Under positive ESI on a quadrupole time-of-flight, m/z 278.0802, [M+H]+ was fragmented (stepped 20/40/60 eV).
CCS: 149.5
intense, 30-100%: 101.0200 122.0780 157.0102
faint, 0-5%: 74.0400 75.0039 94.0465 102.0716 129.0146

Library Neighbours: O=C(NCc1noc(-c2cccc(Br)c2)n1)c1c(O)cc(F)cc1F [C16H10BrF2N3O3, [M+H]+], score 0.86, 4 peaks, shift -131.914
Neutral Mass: 277.0726
Formula: C12H11F4NO2
Fragments: 157.0102 C7H3F2O2+; 122.0780 C5H10F2N+; 102.0716 C5H9FN+; 101.0200 C5H3F2+; 75.0039 C3HF2+; 74.0400 C3H5FN+
Smiles: O=C(c1c(O)cc(F)cc1F)N(CC(F)F)C1CC1
Name: N-cyclopropyl-N-(2,2-difluoroethyl)-2,4-difluoro-6-hydroxybenzamide
